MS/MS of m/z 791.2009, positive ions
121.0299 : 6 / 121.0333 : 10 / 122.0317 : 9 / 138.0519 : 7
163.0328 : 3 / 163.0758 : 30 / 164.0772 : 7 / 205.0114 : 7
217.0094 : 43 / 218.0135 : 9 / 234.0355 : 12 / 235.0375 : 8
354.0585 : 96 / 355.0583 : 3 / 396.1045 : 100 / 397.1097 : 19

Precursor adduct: [2M+H]+. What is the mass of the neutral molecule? 395.0973. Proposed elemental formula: C17H21N3O4S2. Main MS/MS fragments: 396.1045 C17H22N3O4S2+. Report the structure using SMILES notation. CC(C)Oc1ccccc1C(=O)N1CCc2nc(NS(C)(=O)=O)sc2C1. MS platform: Bruker timsTOF Pro 2. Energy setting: 40 eV. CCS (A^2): 268.1.
